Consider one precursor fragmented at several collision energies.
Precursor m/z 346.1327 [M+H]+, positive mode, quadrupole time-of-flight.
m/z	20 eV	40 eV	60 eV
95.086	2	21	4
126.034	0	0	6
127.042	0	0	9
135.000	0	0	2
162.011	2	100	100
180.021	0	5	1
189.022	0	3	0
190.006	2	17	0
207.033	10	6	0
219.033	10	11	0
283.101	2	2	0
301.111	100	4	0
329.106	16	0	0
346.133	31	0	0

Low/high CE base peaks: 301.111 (C17H18ClN2O+) / 162.011 (C9H5ClN+).
fragments	329.106 C18H18ClN2O2+, 301.111 C17H18ClN2O+, 219.033 C11H8ClN2O+, 190.006 C10H5ClNO+, 162.011 C9H5ClN+, 95.086 C7H11+
formula	C18H20ClN3O2
smiles	NC(=O)C1CCC(CNC(=O)c2ccc3ccc(Cl)cc3n2)CC1
name	N-[(4-carbamoylcyclohexyl)methyl]-7-chloroquinoline-2-carboxamide
